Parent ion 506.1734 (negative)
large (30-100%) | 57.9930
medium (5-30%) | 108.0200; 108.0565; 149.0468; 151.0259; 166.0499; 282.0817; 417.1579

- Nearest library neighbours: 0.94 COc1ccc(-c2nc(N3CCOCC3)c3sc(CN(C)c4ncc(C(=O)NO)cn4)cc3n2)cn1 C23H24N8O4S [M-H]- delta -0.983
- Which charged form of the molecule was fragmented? [M-H]-
- Neutral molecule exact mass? 507.1801
- Write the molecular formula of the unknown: C23H25N9O3S
- Fragment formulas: 282.0817 C14H12N5S-; 151.0259 C5H3N4O2-; 149.0468 C6H5N4O-; 108.0200 C4H2N3O-; 57.9930 CNO2-
- Structure, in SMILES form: CNc1ccc(-c2nc(N3CCOCC3)c3sc(CN(C)c4ncc(C(=O)NO)cn4)cc3n2)cn1
- Instrument: Orbitrap ID-X
- Collision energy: NCE 60%
